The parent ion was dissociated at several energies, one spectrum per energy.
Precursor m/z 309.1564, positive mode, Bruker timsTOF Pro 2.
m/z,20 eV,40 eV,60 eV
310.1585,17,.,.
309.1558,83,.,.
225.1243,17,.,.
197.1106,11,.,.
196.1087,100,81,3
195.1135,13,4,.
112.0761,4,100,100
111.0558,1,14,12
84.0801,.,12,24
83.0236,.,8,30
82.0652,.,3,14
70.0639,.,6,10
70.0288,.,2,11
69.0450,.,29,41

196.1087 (C9H14N3O2+) is most intense at low collision energy but is overtaken by 112.0761 (C6H10NO+) at high collision energy.
1. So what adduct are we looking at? [M+H]+
2. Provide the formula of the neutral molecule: C14H20N4O4
3. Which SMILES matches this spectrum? COCc1cc(CN2CC(C)OC(c3nc(C)no3)C2)no1
